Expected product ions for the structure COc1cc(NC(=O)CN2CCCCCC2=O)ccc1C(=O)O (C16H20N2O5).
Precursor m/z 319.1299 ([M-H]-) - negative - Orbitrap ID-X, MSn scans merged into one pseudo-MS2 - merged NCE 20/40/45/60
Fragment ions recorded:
319.129|100[C16H19N2O5-] 107.038|70[C6H5NO-] 134.025|65[C7H4NO2-] 122.061|48[C7H8NO-] 41.998|40[CNO-] 178.014|24[C8H4NO4-] 166.051|14[C8H8NO3-] 80.027|7[C5H4O-]
